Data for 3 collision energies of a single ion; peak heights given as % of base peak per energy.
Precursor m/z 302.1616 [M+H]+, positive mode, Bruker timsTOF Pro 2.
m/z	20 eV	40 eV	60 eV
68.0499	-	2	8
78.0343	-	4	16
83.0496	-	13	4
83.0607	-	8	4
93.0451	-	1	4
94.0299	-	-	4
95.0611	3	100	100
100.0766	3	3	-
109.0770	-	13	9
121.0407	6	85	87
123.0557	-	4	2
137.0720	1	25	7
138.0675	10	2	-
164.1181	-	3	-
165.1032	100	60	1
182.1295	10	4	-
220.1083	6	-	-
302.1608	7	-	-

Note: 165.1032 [C9H13N2O+] is the top peak at low CE, replaced by 95.0611 [C5H7N2+] once the energy is high.
1. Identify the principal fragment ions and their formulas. 165.1032 C9H13N2O+, 137.0720 C7H9N2O+, 121.0407 C6H5N2O+, 109.0770 C6H9N2+, 95.0611 C5H7N2+, 83.0496 C5H7O+, 78.0343 C5H4N+
2. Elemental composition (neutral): C15H19N5O2
3. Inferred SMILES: n1(C)cc(C2OCCCC2NC(=O)Nc2cccnc2)cn1
